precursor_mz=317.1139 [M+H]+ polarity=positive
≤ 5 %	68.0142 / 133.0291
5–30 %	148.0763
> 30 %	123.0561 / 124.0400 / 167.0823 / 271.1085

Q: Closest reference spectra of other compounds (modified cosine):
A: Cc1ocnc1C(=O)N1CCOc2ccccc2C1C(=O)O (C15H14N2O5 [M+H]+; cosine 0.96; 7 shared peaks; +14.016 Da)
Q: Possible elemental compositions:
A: C16H22ClFOS (+0.7 ppm), C16H16N2O5 (+2.2 ppm), C14H21FN2OS2 (-4.1 ppm), C13H20ClF3O3 (+4.2 ppm); 59 CHNOPSFCl formulas within 10 ppm
Q: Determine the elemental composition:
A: C16H16N2O5
Q: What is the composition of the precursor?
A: C16H17N2O5+
Q: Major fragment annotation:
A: 271.1085 C15H15N2O3+; 167.0823 C8H11N2O2+; 148.0763 C9H10NO+; 133.0291 C8H5O2+; 124.0400 C6H6NO2+; 123.0561 C6H7N2O+
Q: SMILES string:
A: CCc1ocnc1C(=O)N1CCOc2ccccc2C1C(=O)O
Q: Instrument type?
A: Bruker timsTOF Pro 2
Q: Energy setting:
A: 20/40/60 eV combined
Q: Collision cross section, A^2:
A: 167.7
